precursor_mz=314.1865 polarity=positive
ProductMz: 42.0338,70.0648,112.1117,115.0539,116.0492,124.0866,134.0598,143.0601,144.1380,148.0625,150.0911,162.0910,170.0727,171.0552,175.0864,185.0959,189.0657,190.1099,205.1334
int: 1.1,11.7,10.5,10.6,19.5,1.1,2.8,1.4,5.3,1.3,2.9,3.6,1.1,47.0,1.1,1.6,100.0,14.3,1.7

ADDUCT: [M+H]+
FORMULA: C18H23N3O2
GROUPS: amide; methoxy; benzene ring; piperidine; pyrazole
SMILES: COCCC1CCN(C(=O)c2cc(-c3ccccc3)n[nH]2)CC1
NAME: 4-(2-METHOXYETHYL)-1-(3-PHENYL-1H-PYRAZOLE-5-CARBONYL)PIPERIDINE
INSTRUMENT: Orbitrap ID-X
COLLISION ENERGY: NCE 60
